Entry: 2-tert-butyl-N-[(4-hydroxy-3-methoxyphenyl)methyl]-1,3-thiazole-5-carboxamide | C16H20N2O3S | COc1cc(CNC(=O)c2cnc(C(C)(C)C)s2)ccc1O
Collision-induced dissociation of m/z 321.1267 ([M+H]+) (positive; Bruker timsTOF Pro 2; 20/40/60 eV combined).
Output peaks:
[321.1274,100];[137.0605,37];[185.0751,31];[86.0061,27];[142.0689,15];[122.0371,13];[170.0515,11];[129.0124,11]
Ion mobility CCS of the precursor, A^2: 186.9
